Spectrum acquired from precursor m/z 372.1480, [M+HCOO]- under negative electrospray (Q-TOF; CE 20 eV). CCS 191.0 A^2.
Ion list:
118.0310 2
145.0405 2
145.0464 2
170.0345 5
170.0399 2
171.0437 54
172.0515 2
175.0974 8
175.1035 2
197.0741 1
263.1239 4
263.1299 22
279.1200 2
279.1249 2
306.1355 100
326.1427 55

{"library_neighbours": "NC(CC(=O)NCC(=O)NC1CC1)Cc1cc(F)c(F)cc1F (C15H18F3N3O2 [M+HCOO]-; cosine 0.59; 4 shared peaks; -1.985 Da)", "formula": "C17H18FN5O", "precursor_ion": "C18H19FN5O3-", "fragments": "326.1427 C17H17FN5O-; 306.1355 C17H16N5O-; 263.1299 C16H15N4-; 175.0974 C9H11N4-; 170.0345 C9H4N3O-", "neutral_losses": "CH2O2 (formic acid from the adduct) to 326.1427", "smiles": "CN(C)c1ccc(CNC(=O)NCc2ccc(C#N)cc2F)cn1"}
